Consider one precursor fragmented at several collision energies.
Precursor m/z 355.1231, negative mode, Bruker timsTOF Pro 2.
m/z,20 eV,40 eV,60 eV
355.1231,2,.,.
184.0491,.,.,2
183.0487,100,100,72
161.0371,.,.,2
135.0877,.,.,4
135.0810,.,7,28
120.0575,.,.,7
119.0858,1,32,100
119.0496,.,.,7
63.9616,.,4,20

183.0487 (C9H11O2S-) is most intense at low collision energy but is overtaken by 119.0858 (C9H11-) at high collision energy.
ADDUCT: [M-H]-
FORMULA: C18H20N4O2S
NAME: N-(1-benzyl-1H-1,2,3-triazol-4-yl)-3-(propan-2-yl)benzene-1-sulfonamide
SMILES: c1c(C(C)C)cccc1S(=O)(=O)Nc1cn(Cc2ccccc2)nn1
